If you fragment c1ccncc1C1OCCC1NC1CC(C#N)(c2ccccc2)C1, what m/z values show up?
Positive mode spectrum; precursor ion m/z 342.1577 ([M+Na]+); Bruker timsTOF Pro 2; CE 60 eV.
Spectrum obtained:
**Big peaks (>30%)** 145.040 117.045
**Mid-size peaks (5-30%)** 90.034 122.061
**Small peaks (<5%)** 144.056 94.065 96.082 142.123 140.108 98.060
